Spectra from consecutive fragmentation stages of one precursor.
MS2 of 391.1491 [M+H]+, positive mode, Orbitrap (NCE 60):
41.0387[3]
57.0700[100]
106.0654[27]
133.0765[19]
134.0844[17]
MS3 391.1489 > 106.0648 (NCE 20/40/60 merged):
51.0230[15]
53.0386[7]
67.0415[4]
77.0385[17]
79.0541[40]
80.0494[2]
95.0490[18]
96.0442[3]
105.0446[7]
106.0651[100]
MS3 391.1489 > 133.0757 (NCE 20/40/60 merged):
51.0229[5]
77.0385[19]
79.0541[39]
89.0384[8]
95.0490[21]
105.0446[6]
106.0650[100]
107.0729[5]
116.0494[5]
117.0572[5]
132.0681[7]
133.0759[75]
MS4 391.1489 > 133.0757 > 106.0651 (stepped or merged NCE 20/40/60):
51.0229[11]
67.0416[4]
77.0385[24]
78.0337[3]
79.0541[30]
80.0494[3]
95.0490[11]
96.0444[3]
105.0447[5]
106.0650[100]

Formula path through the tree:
C20H24FN2O3S+ -(C13H16FNO3S)-> C7H8N+
C20H24FN2O3S+ -(C12H15FO3S)-> C8H9N2+ -(CHN)-> C7H8N+
Formula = C20H23FN2O3S
Smiles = Cc1cc(F)ccc1S(=O)(=O)Nc1ccc2c(c1)N(C(=O)C(C)(C)C)CC2
